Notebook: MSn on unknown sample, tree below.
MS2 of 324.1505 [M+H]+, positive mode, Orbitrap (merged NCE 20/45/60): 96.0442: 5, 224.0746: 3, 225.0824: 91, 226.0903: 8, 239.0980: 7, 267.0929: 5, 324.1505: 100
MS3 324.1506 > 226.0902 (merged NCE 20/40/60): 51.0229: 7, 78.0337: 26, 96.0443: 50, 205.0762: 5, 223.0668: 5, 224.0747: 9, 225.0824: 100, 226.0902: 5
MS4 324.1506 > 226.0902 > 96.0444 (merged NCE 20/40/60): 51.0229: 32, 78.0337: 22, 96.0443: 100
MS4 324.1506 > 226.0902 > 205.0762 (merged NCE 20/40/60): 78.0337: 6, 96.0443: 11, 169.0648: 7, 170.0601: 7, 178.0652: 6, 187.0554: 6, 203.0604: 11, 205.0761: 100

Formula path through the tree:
C19H19FN3O+ -(C5H8NO)-> C14H11FN2+ -(FH2)-> C14H9N2+
Q: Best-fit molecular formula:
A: C19H18FN3O
Q: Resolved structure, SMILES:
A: O=C(CCc1c(-c2ccc(F)cc2)nc2ccccn12)NC1CC1
